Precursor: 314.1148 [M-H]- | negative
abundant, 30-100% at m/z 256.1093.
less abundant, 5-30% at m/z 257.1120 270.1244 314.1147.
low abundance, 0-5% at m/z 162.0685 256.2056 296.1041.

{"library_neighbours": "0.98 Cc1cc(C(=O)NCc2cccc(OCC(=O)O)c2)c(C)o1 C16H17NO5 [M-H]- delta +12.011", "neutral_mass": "315.1219", "candidate_formulas": "C16H17N3O4 (+0.5 ppm), C14H22NO5P (-4.7 ppm), C14H14FN7O (-7.3 ppm), C14H16F3N3O2 (+8.3 ppm), C16H18ClN5 (-9.5 ppm); 44 CHNOPSFCl formulas within 10 ppm", "formula": "C16H17N3O4", "fragments": "270.1244 C15H16N3O2-, 256.1093 C14H14N3O2-", "groups": "carboxylic acid; amide; benzene ring; pyrazole", "smiles": "Cc1c(C2CC2)n[nH]c1NC(=O)c1cccc(OCC(=O)O)c1", "instrument": "Bruker timsTOF Pro 2", "collision_energy": "20 eV", "ccs": "175.8"}
